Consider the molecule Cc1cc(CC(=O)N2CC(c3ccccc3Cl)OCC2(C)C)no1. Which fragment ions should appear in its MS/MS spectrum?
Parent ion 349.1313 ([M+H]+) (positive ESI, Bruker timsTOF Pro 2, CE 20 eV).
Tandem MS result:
96.045 3 C5H6NO+
124.040 9 C6H6NO2+
154.043 100 C8H9ClN+
259.064 5 C14H12ClN2O+
277.075 89 C14H14ClN2O2+
349.132 11 C18H22ClN2O3+
CCS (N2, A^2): 179.4
